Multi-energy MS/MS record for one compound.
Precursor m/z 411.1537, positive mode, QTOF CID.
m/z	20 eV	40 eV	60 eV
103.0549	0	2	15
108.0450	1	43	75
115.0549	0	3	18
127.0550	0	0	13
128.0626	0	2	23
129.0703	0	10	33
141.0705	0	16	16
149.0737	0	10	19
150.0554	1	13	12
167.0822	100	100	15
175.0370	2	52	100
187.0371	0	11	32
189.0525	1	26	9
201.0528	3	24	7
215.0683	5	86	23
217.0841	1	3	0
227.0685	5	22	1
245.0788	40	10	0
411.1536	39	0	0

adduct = [M+H]+
formula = C20H21F3N2O4
smiles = O=C(CCc1ccc(=O)[nH]c1)NC1(c2cccc(OC(F)(F)F)c2)CCOCC1
